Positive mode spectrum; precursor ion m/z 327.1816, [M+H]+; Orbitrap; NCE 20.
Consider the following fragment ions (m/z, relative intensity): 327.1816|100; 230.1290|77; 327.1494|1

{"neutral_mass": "326.1743", "candidate_formulas": "C18H22N4O2 (+0.1 ppm), C10H24ClFN8O (-0.7 ppm), C15H26ClF3N2 (+2.0 ppm); 18 CHNOPSFCl formulas within 5 ppm", "formula": "C18H22N4O2", "fragments": "230.1290 C13H16N3O+", "groups": "amide; piperidine; furan", "smiles": "O=C(NCc1ccco1)C1CCCN(c2cc3c(nn2)CCC3)C1"}
